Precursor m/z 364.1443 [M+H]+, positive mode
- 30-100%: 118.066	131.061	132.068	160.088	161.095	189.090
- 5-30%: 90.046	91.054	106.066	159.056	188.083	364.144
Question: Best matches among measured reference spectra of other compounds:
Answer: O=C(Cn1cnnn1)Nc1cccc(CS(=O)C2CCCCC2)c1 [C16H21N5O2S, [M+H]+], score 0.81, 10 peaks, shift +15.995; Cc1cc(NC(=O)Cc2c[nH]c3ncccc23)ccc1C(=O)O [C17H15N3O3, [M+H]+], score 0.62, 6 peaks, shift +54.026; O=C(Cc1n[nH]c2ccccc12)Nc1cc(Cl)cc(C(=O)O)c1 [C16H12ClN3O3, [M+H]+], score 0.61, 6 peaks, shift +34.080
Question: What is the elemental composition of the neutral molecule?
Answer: C16H21N5O3S
Question: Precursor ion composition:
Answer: C16H22N5O3S+
Question: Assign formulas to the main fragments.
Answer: 118.066 C8H8N+; 106.066 C7H8N+; 91.054 C7H7+; 90.046 C7H6+
Question: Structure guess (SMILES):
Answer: O=C(Cn1cnnn1)Nc1cccc(CS(=O)(=O)C2CCCCC2)c1
Question: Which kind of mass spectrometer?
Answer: Bruker timsTOF Pro 2
Question: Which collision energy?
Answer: stepped 20/40/60 eV
Question: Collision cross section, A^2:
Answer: 178.5
